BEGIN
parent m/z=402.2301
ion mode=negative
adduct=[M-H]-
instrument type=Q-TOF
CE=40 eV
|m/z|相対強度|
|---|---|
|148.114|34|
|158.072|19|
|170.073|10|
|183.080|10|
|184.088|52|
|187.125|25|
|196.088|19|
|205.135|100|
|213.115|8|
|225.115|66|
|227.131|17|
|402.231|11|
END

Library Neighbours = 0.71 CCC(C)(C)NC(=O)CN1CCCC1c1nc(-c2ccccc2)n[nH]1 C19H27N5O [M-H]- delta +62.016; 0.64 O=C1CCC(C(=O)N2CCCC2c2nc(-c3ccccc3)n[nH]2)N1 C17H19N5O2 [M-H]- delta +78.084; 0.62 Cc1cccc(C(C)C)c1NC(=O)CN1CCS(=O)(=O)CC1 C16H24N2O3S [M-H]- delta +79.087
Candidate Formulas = C24H29N5O (+0.4 ppm), C19H29F4N5 (+3.6 ppm), C23H33NO5 (+3.7 ppm), C19H35FN3O3P (-6.5 ppm), C17H36ClF2N3O3 (-9.8 ppm); 48 CHNOPSFCl formulas within 10 ppm
Formula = C24H29N5O
Name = N-(2,6-diethylphenyl)-2-[2-(3-phenyl-1H-1,2,4-triazol-5-yl)pyrrolidin-1-yl]acetamide
Smiles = CCc1cccc(CC)c1NC(=O)CN1CCCC1c1nc(-c2ccccc2)n[nH]1
